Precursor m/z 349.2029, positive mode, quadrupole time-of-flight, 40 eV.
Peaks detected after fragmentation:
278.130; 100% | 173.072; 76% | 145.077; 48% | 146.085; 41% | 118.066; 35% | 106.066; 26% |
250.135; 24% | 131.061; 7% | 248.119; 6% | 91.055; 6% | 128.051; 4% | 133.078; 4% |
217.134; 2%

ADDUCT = [M+H]+
PRECURSOR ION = C21H25N4O+
DIAGNOSTIC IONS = 91.055 = benzyl/tropylium
FORMULA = C21H24N4O
SMILES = Cc1nc2ccccc2n1CC(=O)Nc1ccccc1CN1CCCC1
